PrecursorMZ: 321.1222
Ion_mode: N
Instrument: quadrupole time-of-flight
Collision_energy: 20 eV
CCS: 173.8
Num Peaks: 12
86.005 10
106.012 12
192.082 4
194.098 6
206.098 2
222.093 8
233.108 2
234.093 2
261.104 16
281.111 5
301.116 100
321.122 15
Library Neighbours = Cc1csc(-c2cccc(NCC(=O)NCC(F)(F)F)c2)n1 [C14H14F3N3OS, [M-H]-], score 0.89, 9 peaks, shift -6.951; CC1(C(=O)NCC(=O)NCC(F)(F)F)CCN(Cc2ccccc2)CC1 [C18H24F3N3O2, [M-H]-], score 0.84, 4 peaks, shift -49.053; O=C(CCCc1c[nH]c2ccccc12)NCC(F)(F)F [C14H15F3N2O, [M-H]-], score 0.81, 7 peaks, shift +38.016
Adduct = [M-H]-
Candidate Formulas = C17H17F3N2O (+0.6 ppm), C19H21ClF2 (-1.6 ppm), C15H22F3O2P (-4.6 ppm); 50 CHNOPSFCl formulas within 10 ppm
Formula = C17H17F3N2O
Fragments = 301.116 C17H15F2N2O-, 261.104 C17H13N2O-, 106.012 C3H2F2NO-
Groups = amide, aniline nitrogen, benzene ring, trifluoromethyl
Smiles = O=C(CNc1ccccc1Cc1ccccc1)NCC(F)(F)F
